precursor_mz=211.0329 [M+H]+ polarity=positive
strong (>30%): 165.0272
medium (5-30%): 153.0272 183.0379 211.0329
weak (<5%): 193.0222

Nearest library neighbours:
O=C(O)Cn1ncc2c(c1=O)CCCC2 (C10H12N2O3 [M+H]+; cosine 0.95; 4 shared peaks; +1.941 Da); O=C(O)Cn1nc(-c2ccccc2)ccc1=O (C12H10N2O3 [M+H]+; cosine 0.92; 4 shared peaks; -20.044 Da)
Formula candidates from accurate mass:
C7H9F2O3P (-0.5 ppm), C8H9ClF2O2 (-1.4 ppm), C6H5F3N2O3 (+1.9 ppm), C11H8ClFO (+4.1 ppm); 7 CHNOPSFCl formulas within 5 ppm
Deduce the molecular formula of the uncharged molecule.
C6H5F3N2O3
double_bond_equivalents:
4
List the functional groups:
carboxylic acid; lactam; trifluoromethyl
Compound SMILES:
O=C(O)CN1N=C(C(F)(F)F)CC1=O
Instrument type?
Orbitrap ID-X
Collision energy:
NCE 20
